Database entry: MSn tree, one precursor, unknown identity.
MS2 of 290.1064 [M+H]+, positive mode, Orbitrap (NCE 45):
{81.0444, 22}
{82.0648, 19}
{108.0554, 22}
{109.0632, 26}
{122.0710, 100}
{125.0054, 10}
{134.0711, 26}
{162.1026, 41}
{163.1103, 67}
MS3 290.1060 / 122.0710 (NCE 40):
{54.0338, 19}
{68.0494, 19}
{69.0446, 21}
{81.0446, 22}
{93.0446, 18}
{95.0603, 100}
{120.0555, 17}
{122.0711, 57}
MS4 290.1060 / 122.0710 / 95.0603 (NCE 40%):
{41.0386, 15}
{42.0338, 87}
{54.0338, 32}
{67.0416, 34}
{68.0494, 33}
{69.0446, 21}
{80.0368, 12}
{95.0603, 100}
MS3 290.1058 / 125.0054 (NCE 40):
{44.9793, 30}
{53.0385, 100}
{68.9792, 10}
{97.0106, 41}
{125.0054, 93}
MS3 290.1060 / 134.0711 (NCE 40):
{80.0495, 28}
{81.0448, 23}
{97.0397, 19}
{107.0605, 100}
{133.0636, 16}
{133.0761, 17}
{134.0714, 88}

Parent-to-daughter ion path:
C15H17ClN3O+, minus C9H9ClO gives C6H8N3+, minus CHN gives C5H7N2+
C15H17ClN3O+, minus C8H9ClO gives C7H8N3+
Which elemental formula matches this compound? C15H16ClN3O
Resolved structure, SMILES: c1ccc(Cl)c(OC2CCN(c3cnccn3)CC2)c1
Compound: 2-[4-(2-chlorophenoxy)-1-piperidinyl]pyrazine
